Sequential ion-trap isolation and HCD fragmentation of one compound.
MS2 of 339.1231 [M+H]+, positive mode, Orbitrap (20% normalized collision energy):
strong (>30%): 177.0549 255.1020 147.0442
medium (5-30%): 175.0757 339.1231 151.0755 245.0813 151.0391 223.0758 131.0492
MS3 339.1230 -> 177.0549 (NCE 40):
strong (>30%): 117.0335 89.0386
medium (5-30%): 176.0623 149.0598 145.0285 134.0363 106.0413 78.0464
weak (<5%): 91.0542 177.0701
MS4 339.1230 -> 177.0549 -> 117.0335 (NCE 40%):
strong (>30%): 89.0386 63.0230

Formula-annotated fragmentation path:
C20H19O5+ -(C10H10O2)-> C10H9O3+ -(C2H4O2)-> C8H5O+
Question: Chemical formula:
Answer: C20H18O5
Question: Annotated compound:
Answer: Demethoxycurcumin
Question: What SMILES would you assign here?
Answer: COc1cc(C=CC(=O)CC(=O)C=Cc2ccc(O)cc2)ccc1O
Question: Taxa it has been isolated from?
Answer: Curcuma longa, Etlingera elatior and 10 more
